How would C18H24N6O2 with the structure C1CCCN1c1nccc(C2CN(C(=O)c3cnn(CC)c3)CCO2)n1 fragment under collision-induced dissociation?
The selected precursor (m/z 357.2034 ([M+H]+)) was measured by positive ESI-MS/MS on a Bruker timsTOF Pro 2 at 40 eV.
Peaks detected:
192.113 (44, C10H14N3O+), 190.097 (3, C10H12N3O+), 166.098 (62, C8H12N3O+), 150.066 (13, C7H8N3O+), 138.067 (9, C6H8N3O+), 123.055 (100, C6H7N2O+), 95.024 (25, C4H3N2O+)
